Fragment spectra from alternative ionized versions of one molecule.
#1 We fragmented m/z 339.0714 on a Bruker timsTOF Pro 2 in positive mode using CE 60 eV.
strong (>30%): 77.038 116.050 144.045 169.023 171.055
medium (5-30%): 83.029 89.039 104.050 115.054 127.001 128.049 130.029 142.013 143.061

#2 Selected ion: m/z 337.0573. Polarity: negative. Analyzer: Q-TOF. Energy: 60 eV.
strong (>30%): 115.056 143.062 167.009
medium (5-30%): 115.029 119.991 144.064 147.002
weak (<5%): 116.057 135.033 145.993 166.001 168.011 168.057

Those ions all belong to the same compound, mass 338.0641 from 339.0714 as [M+H]+; 338.0646 from 337.0573 as [M-H]-.
1. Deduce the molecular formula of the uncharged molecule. C17H11FN4OS
2. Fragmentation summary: from the [M-H]- precursor, 167.009 C7H4FN2S-, 147.002 C7H3N2S-
3. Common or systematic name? N-(6-fluoro-1,3-benzothiazol-2-yl)-3-phenyl-1H-pyrazole-4-carboxamide
4. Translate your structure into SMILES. O=C(Nc1nc2ccc(F)cc2s1)c1c[nH]nc1-c1ccccc1
